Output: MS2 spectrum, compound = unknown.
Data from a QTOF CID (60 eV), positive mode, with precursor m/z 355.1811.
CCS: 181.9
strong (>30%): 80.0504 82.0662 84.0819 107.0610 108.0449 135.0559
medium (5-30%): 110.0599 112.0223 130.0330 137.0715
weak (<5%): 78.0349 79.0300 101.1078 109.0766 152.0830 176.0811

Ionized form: [M+H]+. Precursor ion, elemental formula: C16H27N4O3S+. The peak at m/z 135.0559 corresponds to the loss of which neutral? C9H20N2O2S. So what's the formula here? C16H26N4O3S. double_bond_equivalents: 6. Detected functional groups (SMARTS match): amide, sulfonamide, piperidine, pyrimidine. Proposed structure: c1(CC)ncncc1C(=O)NC1CCN(S(=O)(=O)C(C)(C)C)CC1.
